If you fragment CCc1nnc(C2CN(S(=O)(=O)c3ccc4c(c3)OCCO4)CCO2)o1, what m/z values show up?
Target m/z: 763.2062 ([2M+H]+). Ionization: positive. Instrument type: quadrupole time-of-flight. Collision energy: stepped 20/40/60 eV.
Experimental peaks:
dominant (above 30% of base peak)	382.106 [C16H20N3O6S+]
intermediate (5-30%)	135.044 [C8H7O2+]
CCS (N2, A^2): 267.8
